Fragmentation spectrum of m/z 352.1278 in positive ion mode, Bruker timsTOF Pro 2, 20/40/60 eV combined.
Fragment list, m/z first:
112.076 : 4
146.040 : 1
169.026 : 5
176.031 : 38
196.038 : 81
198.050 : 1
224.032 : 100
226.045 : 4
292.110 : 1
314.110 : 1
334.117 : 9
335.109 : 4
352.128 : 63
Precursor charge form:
[M+H]+
Identify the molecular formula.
C17H16F3N3O2
Structure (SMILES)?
O=C1CCCC(CNC(=O)c2cnc3ccccc3c2C(F)(F)F)N1
Name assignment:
N-{[(2R)-6-oxopiperidin-2-yl]methyl}-4-(trifluoromethyl)quinoline-3-carboxamide
